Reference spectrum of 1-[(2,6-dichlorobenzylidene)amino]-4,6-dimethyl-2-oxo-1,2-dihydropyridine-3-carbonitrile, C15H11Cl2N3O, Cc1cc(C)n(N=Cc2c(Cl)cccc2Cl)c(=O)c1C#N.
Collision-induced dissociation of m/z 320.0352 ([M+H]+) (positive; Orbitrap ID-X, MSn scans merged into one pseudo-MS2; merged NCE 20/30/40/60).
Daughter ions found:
tall (>30%):
149.0709 [C8H9N2O+] 171.9715 [C7H4Cl2N+]
medium (5-30%):
104.0494 [C7H6N+] 77.0385 [C6H5+] 131.0603 [C8H7N2+] 108.9839 [C6H2Cl+] 100.0181 [C7H2N+] 95.0490 320.0352 [C15H12Cl2N3O+] 164.0010 172.9669 51.0229
